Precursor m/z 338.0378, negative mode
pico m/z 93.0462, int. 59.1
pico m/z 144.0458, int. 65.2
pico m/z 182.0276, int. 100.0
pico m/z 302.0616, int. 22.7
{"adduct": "[M+Cl]-", "formula": "C14H13N3O3S", "fragments": "302.0616 C14H12N3O3S-, 182.0276 C8H8NO2S-, 144.0458 C9H6NO-, 93.0462 C5H5N2-", "smiles": "O=C(Nc1ccncc1)NC1CS(=O)(=O)c2ccccc21", "instrument": "Bruker timsTOF Pro 2", "collision_energy": "20/40/60 eV combined", "ccs": "175.9"}
